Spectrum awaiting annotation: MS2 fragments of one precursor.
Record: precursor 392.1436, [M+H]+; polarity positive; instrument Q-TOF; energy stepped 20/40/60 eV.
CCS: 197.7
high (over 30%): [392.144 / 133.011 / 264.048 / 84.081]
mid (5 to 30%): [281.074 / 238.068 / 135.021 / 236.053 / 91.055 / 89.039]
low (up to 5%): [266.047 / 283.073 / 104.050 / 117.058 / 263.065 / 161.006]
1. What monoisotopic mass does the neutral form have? 391.1354
2. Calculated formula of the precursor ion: C22H22N3O2S+
3. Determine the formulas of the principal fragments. 281.074 C16H13N2OS+; 264.048 C16H10NOS+; 238.068 C15H12NS+; 236.053 C15H10NS+; 84.081 C5H10N+
4. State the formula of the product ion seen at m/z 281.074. C16H13N2OS+
5. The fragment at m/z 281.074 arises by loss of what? C6H9NO
6. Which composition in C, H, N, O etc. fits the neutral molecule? C22H21N3O2S
7. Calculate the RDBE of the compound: 14
8. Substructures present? amide; lactam; benzene ring; thiazole
9. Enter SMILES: O=C(NC1CCCCNC1=O)c1sc(-c2ccccc2)nc1-c1ccccc1
